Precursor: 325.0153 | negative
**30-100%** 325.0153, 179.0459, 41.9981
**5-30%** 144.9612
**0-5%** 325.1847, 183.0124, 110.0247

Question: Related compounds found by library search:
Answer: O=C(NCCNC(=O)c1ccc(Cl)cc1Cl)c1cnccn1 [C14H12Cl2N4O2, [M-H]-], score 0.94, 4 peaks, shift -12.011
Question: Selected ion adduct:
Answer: [M-H]-
Question: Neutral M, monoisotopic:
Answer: 326.0225
Question: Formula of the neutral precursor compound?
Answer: C14H12Cl2N2O3
Question: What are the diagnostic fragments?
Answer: 41.9981 = cyanate
Question: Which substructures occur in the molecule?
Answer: amide; benzene ring; furan; aryl chloride
Question: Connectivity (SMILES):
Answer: O=C(NCCNC(=O)c1ccc(Cl)cc1Cl)c1ccco1
Question: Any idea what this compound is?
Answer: N-(2-{[(2,4-dichlorophenyl)carbonyl]amino}ethyl)furan-2-carboxamide
Question: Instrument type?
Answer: Orbitrap ID-X
Question: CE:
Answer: NCE 20/30/60 merged
